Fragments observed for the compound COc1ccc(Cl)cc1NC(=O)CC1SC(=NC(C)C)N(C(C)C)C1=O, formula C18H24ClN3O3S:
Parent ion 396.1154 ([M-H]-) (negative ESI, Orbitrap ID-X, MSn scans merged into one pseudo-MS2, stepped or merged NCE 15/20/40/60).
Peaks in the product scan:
ions <- data.frame(Mz = c(269.9979, 178.0058, 159.0949, 151.9902, 140.9975, 86.9906),
  height = c(100, 12, 94, 12, 30, 16))
